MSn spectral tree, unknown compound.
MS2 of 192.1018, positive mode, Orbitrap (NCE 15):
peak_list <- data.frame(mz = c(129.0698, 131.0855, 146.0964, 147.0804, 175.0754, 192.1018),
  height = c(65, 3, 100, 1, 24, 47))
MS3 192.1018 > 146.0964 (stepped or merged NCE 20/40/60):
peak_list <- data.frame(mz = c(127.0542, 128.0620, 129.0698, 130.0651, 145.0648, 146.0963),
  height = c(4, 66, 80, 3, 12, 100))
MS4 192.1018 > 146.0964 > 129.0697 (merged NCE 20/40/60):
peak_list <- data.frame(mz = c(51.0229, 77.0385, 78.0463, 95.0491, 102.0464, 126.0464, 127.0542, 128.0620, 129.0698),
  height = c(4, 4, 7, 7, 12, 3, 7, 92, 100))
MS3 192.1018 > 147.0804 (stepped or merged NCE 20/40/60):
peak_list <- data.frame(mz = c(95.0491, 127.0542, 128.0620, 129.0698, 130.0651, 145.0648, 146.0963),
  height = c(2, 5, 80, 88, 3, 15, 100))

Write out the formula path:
C11H14NO2+ -(CH2O2)-> C10H12N+ -(H3N)-> C10H9+
C11H14NO2+ -(CH3NO)-> C10H11O+
How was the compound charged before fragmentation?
[M+H]+
Which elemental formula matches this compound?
C11H13NO2
Give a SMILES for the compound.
NC1(C(=O)O)CCc2ccccc2C1
